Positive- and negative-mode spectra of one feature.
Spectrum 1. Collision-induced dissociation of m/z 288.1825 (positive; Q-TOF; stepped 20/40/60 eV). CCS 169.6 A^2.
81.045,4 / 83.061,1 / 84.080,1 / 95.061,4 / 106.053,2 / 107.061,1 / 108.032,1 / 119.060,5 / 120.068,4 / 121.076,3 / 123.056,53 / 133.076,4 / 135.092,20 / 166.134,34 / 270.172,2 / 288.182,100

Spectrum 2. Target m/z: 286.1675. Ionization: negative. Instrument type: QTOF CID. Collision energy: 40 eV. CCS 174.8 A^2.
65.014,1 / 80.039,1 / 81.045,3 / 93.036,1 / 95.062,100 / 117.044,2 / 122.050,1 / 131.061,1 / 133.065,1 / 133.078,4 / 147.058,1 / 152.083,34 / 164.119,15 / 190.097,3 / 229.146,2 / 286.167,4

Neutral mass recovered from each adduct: 287.1752 from 288.1825 as [M+H]+; 287.1748 from 286.1675 as [M-H]-.
Formula	C15H21N5O
Fragments	from the [M-H]- precursor, 164.119 C9H14N3-, 152.083 C7H10N3O-, 133.078 C8H9N2-, 95.062 C5H7N2-
Smiles	n12ccnc1CCC(CN(C)C(=O)c1cc(CC)n[nH]1)C2
